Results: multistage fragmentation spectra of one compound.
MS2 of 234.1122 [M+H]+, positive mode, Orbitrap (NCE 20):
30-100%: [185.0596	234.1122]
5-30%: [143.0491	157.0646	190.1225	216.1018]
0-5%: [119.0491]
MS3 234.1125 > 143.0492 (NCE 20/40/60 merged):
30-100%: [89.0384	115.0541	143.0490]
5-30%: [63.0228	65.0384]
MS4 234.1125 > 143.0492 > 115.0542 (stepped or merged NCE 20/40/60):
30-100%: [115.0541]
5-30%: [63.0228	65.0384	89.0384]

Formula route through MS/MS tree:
C13H16NO3+ -(C3H9NO2)-> C10H7O+ -(CO)-> C9H7+
1. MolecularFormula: C13H15NO3
2. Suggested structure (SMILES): CN1C(=O)CCC(C(=O)O)C1c1ccccc1
